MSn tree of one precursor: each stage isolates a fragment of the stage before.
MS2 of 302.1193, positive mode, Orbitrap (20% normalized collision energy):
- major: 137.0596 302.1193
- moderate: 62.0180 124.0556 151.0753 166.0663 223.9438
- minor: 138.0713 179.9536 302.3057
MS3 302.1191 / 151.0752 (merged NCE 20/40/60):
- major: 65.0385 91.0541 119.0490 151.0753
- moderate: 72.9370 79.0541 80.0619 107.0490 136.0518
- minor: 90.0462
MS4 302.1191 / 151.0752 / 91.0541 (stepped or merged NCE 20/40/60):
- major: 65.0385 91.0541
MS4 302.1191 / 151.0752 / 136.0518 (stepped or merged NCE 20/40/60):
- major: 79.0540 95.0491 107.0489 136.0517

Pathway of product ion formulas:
C17H17FNO3+, minus C8H6FNO gives C9H11O2+, minus C2H4O2 gives C7H7+
C17H17FNO3+, minus C8H6FNO gives C9H11O2+, minus CH3 gives C8H8O2+
adduct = [M+H]+
formula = C17H16FNO3
smiles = c1ccc(F)c(N2Cc3cccc(OC)c3OC(C)C2=O)c1
